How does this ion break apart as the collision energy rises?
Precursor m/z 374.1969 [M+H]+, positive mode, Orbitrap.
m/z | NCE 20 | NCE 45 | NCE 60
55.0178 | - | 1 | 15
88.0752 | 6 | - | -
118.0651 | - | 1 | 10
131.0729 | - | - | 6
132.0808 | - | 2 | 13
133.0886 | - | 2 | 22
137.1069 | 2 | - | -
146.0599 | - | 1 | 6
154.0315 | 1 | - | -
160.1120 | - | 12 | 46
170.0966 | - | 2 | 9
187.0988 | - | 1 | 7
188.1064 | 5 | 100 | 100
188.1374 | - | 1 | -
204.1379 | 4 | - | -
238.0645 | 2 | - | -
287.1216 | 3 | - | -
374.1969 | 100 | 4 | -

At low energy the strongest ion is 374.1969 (C22H24N5O+), but at high energy 188.1064 (C12H14NO+) outgrows it.
1. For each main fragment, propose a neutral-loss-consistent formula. 188.1064 C12H14NO+; 160.1120 C11H14N+; 133.0886 C9H11N+; 132.0808 C9H10N+; 55.0178 C3H3O+
2. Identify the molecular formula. C22H23N5O
3. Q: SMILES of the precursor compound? Cc1nc(NCc2cccc(N3CCCCC3=O)c2)cc(-c2ccccn2)n1
